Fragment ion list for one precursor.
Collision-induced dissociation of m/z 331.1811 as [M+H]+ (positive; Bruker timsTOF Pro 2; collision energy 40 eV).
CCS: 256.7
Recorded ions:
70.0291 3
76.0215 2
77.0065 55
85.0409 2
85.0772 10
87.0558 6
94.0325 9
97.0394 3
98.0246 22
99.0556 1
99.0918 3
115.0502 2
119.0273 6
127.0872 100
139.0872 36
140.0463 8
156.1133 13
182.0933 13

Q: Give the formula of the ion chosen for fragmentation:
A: C14H27N4O3S+
Q: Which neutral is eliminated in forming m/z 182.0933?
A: C6H15NOS
Q: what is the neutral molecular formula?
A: C14H26N4O3S
Q: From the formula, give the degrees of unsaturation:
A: 4
Q: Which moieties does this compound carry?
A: urea
Q: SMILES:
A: CC(C)c1noc(CCNC(=O)NCCS(=O)C(C)(C)C)n1
